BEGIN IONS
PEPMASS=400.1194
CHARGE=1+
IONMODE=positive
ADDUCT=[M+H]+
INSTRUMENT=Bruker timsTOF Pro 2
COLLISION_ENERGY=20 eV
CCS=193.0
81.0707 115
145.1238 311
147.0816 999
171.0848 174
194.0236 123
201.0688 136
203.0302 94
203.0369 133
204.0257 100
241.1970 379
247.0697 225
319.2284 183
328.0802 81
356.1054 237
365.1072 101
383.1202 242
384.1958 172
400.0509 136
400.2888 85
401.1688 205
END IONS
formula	C19H20F3NO3S
groups	sulfonamide, benzene ring, trifluoromethyl
smiles	CN(Cc1ccccc1C(F)(F)F)S(=O)(=O)CCc1ccc2c(c1)CCO2
